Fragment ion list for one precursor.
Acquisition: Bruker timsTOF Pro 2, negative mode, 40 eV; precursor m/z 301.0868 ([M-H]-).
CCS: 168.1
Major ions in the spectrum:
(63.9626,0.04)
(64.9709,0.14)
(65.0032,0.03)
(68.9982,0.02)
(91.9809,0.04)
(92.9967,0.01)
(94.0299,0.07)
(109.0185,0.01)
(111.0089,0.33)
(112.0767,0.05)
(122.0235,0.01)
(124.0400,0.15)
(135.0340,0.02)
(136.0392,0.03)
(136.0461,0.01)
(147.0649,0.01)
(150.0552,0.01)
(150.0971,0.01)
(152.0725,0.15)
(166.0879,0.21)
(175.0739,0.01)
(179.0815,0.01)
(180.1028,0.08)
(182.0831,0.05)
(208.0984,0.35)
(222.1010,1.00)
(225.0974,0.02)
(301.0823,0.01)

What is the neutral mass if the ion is [M-H]-? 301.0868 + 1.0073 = 302.0941 Da.
59 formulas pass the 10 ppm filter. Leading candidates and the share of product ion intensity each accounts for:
C11H16FN4O3P -1.1 ppm, 94%
C12H18N2O5S +1.4 ppm, 100%
C8H17F2N4O4P -4.9 ppm, 92%
C10H15FN6O2S -6.8 ppm, 99%
The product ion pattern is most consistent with C12H18N2O5S (mass error +1.4 ppm, RDBE 5).
Subformula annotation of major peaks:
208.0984 C11H14NO3-, loss of CH3NO2S
166.0879 C9H12NO2-, loss of C3H5NO3S
152.0725 C8H10NO2-, loss of C4H7NO3S
124.0400 C6H6NO2-, loss of C6H11NO3S
64.9709 HO2S-, loss of C12H16N2O3
The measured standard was 5-(2-ethylmorpholine-4-carbonyl)-N-methylfuran-2-sulfonamide (C12H18N2O5S), SMILES c1cc(S(=O)(=O)NC)oc1C(=O)N1CCOC(CC)C1.
